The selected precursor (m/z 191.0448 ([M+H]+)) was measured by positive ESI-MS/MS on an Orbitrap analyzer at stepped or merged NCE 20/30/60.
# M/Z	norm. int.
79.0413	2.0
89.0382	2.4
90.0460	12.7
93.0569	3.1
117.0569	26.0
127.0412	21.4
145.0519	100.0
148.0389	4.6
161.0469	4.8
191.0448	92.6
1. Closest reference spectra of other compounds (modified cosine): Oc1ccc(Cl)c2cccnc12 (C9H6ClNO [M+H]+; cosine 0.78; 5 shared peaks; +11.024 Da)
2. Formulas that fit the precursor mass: C7H8F2N2S (-0.5 ppm), C6H10ClF3O (+1.6 ppm), C9H6N2O3 (-1.7 ppm), C5H10F3O2P (+2.5 ppm)
3. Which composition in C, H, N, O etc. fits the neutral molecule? C9H6N2O3
4. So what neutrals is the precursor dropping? NO2 (a nitro radical) to 145.0519
5. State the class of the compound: Nitroquinolines and derivatives
6. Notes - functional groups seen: phenol, nitro, benzene ring, pyridine
7. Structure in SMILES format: c1cc([N+](=O)[O-])c2cccnc2c1O
8. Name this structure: Nitroxoline
